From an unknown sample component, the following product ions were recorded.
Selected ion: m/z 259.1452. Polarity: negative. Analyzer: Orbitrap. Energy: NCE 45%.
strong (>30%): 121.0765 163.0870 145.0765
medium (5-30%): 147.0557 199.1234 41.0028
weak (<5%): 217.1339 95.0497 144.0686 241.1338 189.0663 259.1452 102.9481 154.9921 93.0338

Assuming [M-H]-, what neutral mass results? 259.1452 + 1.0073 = 260.1525 Da.
5 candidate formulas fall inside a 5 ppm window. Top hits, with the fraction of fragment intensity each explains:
C15H20N2O2 0.0 ppm, 98%
C10H21ClN6 +3.3 ppm, 40%
C12H21FN2O3 -4.4 ppm, 42%
m/z 199.1234 fits C15H20N2O2 (as C13H15N2-) and rules out C12H21FN2O3.
Selected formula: C15H20N2O2 (error 0.0 ppm, RDBE 7).
How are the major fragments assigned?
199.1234 C13H15N2-, loss of C2H4O2
163.0870 C9H11N2O-, loss of C6H8O
147.0557 C8H7N2O-, loss of C7H12O
145.0765 C9H9N2-, loss of C6H10O2
121.0765 C7H9N2-, loss of C8H10O2
All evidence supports C15H20N2O2 with the connectivity CC(=O)Nc1cccc(NC(=O)C2CC2(C)C)c1C.
